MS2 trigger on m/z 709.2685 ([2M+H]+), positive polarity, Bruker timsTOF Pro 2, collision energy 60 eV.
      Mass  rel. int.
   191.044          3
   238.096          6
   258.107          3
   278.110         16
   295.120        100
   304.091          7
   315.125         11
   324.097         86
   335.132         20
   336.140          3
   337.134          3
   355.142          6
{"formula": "C16H17F3N4O2", "precursor_ion": "C32H35F6N8O4+", "fragments": "295.120 C16H15N4O2+; 278.110 C14H14F2N3O+", "smiles": "c1(C)ccc(C(=O)NC)cc1NC(=O)c1cn(CC)nc1C(F)(F)F", "name": "1-ethyl-N-[2-methyl-5-(methylcarbamoyl)phenyl]-3-(trifluoromethyl)-1H-pyrazole-4-carboxamide"}
